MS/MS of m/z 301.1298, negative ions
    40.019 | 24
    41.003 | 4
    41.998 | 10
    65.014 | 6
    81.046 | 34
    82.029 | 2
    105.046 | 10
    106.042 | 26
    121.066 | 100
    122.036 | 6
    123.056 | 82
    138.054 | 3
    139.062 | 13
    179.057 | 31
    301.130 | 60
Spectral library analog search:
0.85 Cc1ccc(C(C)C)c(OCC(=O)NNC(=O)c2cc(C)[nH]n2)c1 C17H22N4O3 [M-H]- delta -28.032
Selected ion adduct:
[M-H]-
Monoisotopic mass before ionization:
302.1379
Molecular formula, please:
C15H18N4O3
Structure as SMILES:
CCc1ccc(OCC(=O)NNC(=O)c2cc(C)[nH]n2)cc1
Instrument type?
Orbitrap ID-X, MSn scans merged into one pseudo-MS2
CE:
NCE 20/30/40/60 merged
